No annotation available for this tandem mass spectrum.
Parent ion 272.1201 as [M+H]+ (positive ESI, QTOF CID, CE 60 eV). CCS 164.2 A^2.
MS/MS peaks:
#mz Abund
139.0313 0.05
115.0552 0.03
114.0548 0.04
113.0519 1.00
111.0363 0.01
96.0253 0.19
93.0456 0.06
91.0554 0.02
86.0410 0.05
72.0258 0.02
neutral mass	271.1121
precursor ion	C15H15FN3O+
fragments	139.0313 C6H4FN2O+, 113.0519 C5H6FN2+, 96.0253 C5H3FN+
formula	C15H14FN3O
rdbe	10
groups	urea, benzene ring, pyridine, aryl fluoride
smiles	O=C(Nc1ccncc1F)NC1CC1c1ccccc1
